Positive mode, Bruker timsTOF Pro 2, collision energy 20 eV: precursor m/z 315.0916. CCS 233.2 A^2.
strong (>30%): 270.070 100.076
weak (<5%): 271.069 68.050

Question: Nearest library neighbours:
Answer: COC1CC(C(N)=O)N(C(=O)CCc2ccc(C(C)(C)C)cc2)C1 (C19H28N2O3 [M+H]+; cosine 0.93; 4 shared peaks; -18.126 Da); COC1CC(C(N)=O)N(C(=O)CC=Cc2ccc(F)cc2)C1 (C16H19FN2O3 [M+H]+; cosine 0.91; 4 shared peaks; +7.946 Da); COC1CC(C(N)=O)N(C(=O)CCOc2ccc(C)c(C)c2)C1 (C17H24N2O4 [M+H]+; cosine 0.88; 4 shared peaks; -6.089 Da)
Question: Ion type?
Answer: [M+H]+
Question: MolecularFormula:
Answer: C14H16ClFN2O3
Question: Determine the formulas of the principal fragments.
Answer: 270.070 C13H14ClFNO2+; 100.076 C5H10NO+; 68.050 C4H6N+
Question: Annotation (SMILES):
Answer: COC1CC(C(N)=O)N(C(=O)Cc2c(F)cccc2Cl)C1
